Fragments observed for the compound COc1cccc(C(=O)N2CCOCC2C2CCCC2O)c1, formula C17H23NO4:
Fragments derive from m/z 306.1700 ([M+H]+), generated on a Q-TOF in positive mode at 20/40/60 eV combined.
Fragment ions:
[
135.045(100)
107.050(34)
77.039(30)
288.160(30)
92.026(16)
306.170(12)
178.087(10)
154.123(9)
220.097(8)
86.060(8)
79.054(2)
]
